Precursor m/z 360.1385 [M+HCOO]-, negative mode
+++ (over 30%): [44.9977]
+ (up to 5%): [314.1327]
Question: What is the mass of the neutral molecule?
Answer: 315.1405
Question: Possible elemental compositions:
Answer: C17H21N3OS (-0.7 ppm), C11H20F3N3O4 (-0.9 ppm), C9H23ClFN7S (-1.7 ppm), C18H22NO2P (+4.7 ppm); 15 CHNOPSFCl formulas within 5 ppm
Question: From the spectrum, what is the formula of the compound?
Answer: C17H21N3OS
Question: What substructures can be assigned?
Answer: urea; benzene ring; thiazole
Question: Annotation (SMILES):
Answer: CC1(C)CCC(NC(=O)NCc2nccs2)c2ccccc21
Question: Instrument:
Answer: Orbitrap ID-X, MSn scans merged into one pseudo-MS2
Question: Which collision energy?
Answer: NCE 15/20/40/60 merged
